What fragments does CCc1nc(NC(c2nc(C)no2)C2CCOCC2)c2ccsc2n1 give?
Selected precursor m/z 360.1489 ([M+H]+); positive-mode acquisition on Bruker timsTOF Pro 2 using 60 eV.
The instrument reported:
180.060 / 999 C8H10N3S+, 163.033 / 735 C8H7N2S+, 246.106 / 338 C13H16N3S+, 165.041 / 311, 97.065 / 268 C6H9O+, 192.059 / 261 C9H10N3S+, 135.001 / 215 C6H3N2S+, 125.016 / 207, 248.085 / 203 C12H14N3OS+, 124.009 / 174, 206.039 / 165, 67.054 / 148 C5H7+, 79.054 / 142 C6H7+, 193.068 / 126, 138.024 / 118, 276.117 / 109 C14H18N3OS+
CCS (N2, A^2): 187.1
